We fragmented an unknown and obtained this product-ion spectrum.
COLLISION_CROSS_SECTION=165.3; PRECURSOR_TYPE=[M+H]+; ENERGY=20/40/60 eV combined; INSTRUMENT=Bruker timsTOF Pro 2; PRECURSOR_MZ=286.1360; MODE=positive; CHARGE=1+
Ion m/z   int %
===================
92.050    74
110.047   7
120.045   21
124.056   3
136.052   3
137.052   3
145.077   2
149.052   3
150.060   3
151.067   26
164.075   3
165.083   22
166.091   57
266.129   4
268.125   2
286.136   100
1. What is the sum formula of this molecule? C16H16FN3O
2. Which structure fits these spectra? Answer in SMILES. Cc1cccc(C(=O)N2CCN(C)c3cc(F)ccc32)n1
3. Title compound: 6-fluoro-4-methyl-1-(6-methylpyridine-2-carbonyl)-1,2,3,4-tetrahydroquinoxaline
